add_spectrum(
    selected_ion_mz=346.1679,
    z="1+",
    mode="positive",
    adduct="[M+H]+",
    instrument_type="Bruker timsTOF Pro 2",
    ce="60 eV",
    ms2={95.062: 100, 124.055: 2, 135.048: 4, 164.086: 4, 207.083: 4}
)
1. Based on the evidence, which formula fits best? C17H20FN5O2
2. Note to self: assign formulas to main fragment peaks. 164.086 C10H11FN+; 135.048 C8H6FN+
3. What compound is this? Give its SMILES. Cn1cc(CNC(=O)NC2CCCN(c3cccc(F)c3)C2=O)cn1
